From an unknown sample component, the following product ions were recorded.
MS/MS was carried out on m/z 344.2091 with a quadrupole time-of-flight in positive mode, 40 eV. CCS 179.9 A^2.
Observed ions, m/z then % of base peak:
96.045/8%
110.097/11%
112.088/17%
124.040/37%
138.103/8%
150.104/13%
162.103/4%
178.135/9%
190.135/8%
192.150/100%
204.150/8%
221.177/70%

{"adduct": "[M+H]+", "formula": "C18H25N5O2", "smiles": "Cc1cc(CC(=O)N2CC(c3nc(C(C)C)n[nH]3)C(C3CC3)C2)no1"}
